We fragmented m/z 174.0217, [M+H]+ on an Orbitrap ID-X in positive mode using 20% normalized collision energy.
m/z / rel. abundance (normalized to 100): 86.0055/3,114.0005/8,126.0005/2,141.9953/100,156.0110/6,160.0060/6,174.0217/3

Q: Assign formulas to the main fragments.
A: 160.0060 C5H6NO3S+, 156.0110 C6H6NO2S+, 141.9953 C5H4NO2S+, 114.0005 C4H4NOS+
Q: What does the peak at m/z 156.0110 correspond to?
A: C6H6NO2S+
Q: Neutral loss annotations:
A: H2O (water) to 156.0110, CH4O (methanol) to 141.9953
Q: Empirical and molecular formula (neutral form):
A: C6H7NO3S
Q: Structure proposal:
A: COCc1ncsc1C(=O)O
